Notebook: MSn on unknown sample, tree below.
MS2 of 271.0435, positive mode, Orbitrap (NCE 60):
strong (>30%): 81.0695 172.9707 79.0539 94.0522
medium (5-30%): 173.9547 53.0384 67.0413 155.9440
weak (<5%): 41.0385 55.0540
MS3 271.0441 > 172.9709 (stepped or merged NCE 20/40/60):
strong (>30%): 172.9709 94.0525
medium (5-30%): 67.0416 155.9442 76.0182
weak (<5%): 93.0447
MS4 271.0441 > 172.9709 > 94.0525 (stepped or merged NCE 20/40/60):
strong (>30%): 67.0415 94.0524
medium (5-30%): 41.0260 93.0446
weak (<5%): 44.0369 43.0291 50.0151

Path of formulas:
C11H16BrN2O+ -(C6H10O)-> C5H6BrN2+ -(Br)-> C5H6N2+
1. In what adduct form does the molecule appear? [M+H]+
2. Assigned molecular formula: C11H15BrN2O
3. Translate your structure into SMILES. OC1CCC(Nc2ccc(Br)cn2)CC1
